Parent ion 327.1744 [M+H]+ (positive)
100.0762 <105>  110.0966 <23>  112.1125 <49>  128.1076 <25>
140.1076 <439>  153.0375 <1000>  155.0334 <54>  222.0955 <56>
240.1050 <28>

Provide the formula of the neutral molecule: C16H26N2O3S. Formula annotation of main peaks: 153.0375 C8H9OS+; 140.1076 C8H14NO+; 100.0762 C5H10NO+. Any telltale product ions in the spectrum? 100.0762 = methylene-morpholinium. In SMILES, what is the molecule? CCc1cc(C(=O)NCC(C)(O)CN2CCOCC2)sc1C. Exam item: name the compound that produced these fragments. 4-ethyl-N-[2-hydroxy-2-methyl-3-(morpholin-4-yl)propyl]-5-methylthiophene-2-carboxamide. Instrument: Bruker timsTOF Pro 2. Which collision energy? 40 eV. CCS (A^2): 180.4.
